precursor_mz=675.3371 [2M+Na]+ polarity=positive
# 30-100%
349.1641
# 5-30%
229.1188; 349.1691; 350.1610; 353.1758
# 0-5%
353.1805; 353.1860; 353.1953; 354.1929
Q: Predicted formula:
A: C18H22N4O2
Q: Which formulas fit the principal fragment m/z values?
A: 349.1641 C18H22N4NaO2+
Q: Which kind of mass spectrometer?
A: Bruker timsTOF Pro 2
Q: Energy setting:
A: 40 eV
Q: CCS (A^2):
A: 271.3
